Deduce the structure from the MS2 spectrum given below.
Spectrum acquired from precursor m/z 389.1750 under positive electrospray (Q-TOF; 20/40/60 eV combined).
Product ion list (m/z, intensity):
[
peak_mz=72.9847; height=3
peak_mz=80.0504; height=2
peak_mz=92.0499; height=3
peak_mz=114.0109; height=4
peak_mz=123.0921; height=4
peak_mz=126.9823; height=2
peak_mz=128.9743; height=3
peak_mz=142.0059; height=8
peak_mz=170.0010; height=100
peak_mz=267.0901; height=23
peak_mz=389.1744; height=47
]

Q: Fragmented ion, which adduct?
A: [M+H]+
Q: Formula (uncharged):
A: C20H25ClN4O2
Q: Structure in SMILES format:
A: O=C(c1cnc(OC)c(Cl)c1)N1CCCC(N(C)Cc2ccccn2)CC1
Q: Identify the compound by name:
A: 1-(5-chloro-6-methoxypyridine-3-carbonyl)-N-methyl-N-[(pyridin-2-yl)methyl]azepan-4-amine
